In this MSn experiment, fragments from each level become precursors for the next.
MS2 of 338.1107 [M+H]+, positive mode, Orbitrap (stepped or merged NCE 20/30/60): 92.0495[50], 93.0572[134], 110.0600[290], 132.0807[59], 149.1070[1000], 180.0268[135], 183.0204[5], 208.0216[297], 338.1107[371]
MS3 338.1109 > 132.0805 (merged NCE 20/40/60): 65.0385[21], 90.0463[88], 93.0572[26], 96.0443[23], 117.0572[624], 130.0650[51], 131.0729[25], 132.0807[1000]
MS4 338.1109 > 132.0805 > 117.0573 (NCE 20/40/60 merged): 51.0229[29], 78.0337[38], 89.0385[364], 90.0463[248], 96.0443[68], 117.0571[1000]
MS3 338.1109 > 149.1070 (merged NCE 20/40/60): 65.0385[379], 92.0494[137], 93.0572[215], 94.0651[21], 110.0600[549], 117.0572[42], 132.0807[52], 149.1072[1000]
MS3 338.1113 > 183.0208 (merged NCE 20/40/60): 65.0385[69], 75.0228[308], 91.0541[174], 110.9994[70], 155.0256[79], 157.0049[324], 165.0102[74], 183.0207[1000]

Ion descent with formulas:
C16H15F3N3O2+ -(C7H5F3N2O2)-> C9H10N+ -(CH3)-> C8H7N+
C16H15F3N3O2+ -(C7H2F3NO2)-> C9H13N2+
FORMULA: C16H14F3N3O2
SMILES: O=C(c1cc(C(F)(F)F)c[nH]c1=O)N(Cc1ccccn1)C1CC1
